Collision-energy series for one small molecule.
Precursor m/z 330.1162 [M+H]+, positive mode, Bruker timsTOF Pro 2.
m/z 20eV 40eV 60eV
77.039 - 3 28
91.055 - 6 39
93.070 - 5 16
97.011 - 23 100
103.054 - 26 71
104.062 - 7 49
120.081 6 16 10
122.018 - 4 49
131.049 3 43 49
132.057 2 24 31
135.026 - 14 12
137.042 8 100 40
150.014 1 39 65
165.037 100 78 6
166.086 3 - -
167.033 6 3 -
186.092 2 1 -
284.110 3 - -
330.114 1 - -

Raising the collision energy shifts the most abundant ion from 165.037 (C9H9OS+) to 97.011 (C5H5S+).
Q: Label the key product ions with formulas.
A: 165.037 C9H9OS+; 150.014 C8H6OS+; 137.042 C8H9S+; 135.026 C8H7S+; 132.057 C9H8O+; 131.049 C9H7O+; 122.018 C7H6S+; 120.081 C8H10N+
Q: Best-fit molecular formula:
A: C18H19NO3S
Q: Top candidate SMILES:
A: Cc1ccsc1C1CC1C(=O)NC(Cc1ccccc1)C(=O)O
